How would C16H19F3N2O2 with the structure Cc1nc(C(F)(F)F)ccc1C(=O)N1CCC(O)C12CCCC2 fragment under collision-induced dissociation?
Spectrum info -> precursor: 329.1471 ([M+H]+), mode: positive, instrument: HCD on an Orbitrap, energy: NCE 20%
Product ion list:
MZ,I(rel) %
79.0541,13
107.0854,21
140.1069,5
188.0318,11
190.0475,4
205.0582,5
311.1368,7
329.1471,100
